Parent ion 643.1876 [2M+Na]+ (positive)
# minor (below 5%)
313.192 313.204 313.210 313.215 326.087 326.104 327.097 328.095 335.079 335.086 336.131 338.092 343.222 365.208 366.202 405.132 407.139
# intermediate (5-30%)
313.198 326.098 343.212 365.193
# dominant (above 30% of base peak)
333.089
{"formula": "C14H18N2O4S", "instrument": "Bruker timsTOF Pro 2", "collision_energy": "20 eV", "ccs": "252.4"}
